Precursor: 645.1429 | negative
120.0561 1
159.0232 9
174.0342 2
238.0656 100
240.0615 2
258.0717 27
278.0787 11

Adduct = [2M-H]-
Formula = C11H15F2N3O4S
Name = 1-[(1,3-dimethyl-1H-pyrazol-4-yl)sulfonyl]-4,4-difluoropiperidine-3-carboxylic acid
Smiles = Cc1nn(C)cc1S(=O)(=O)N1CCC(F)(F)C(C(=O)O)C1
Instrument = Bruker timsTOF Pro 2
Collision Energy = 60 eV
Ccs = 235.5
